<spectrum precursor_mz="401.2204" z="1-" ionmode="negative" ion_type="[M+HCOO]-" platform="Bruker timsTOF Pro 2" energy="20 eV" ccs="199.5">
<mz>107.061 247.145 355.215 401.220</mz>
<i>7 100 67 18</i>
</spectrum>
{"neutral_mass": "356.2212", "formula": "C20H28N4O2", "fragments": "355.215 C20H27N4O2-, 247.145 C14H19N2O2-, 107.061 C6H7N2-", "groups": "amide; urea; pyridine", "smiles": "CC(=O)NC1(CNC(=O)Nc2ccnc(C)c2)C2CC3CC(C2)CC1C3", "name": "N-[2-({[(2-methylpyridin-4-yl)carbamoyl]amino}methyl)adamantan-2-yl]acetamide"}
